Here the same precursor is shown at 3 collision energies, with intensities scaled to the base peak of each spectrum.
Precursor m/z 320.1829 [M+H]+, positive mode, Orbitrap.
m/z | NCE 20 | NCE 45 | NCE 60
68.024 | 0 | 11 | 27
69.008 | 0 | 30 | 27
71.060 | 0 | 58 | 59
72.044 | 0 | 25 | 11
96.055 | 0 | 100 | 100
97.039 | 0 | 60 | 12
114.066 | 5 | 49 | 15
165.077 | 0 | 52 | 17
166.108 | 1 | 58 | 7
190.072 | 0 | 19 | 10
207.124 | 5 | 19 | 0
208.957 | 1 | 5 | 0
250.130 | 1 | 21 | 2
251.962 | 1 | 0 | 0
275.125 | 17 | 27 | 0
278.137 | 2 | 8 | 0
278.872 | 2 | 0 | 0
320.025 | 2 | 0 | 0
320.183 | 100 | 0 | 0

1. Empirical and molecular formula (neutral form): C14H21N7O2
2. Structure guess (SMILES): C(CC)Oc1ccc(Oc2nc(NCC)nc(N(C)C)n2)nn1
